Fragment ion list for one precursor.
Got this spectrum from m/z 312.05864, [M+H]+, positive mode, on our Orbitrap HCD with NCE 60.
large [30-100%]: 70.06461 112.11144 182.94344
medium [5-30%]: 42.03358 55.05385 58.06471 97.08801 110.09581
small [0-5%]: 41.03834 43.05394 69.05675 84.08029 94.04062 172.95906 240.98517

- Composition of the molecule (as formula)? C14H18BrNO2
- What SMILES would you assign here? CC(CN1CCCC1)OC(=O)c1ccc(Br)cc1
- Record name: 1-methyl-2-(1-pyrrolidinyl)ethyl 4-bromobenzoate
